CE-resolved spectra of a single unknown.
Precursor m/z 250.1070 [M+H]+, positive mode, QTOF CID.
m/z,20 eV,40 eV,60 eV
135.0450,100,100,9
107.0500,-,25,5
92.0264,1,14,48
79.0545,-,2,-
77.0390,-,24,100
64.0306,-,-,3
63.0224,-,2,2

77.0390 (C6H5+) becomes the base peak at high energy, while 135.0450 (C8H7O2+) holds that role at low energy.
1. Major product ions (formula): 135.0450 C8H7O2+, 107.0500 C7H7O+, 92.0264 C6H4O+, 77.0390 C6H5+
2. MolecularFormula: C13H15NO4
3. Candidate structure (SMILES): COc1ccc(C(=O)N2CCCC2C(=O)O)cc1
